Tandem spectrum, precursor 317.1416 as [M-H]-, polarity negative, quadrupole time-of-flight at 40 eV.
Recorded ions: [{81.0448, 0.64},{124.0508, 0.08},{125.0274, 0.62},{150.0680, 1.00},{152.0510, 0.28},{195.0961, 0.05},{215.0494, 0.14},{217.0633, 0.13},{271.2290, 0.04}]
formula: C16H19FN4O2
smiles: COc1cc(F)ccc1N1CCN(C(=O)c2c[nH]c(C)n2)CC1
